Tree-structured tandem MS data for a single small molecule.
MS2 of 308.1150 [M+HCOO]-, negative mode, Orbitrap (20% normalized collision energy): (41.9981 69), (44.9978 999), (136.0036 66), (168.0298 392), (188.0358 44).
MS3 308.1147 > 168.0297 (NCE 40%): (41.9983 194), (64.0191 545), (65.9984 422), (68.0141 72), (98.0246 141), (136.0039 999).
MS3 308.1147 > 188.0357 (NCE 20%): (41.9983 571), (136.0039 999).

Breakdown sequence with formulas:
C12H19FNO7- -(C5H13FO3)-> C7H6NO4-
Question: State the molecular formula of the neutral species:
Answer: C11H18FNO5
Question: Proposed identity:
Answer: Boc-D-FMK
Question: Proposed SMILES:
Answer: CC(C)(C)OC(=O)NC(CC(=O)OC)C(=O)CF
